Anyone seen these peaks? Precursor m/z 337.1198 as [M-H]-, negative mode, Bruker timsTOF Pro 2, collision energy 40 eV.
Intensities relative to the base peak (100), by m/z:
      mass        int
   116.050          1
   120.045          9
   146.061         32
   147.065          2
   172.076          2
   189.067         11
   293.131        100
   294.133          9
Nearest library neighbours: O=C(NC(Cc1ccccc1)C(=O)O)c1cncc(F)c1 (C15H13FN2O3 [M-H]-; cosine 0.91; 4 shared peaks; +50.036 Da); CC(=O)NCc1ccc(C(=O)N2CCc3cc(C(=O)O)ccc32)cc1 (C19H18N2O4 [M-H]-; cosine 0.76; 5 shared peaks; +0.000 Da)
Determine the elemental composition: C19H18N2O4
Give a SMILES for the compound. C1C(=O)NCCN(C(=O)c2ccc(C(=O)O)cc2)C1c1ccccc1
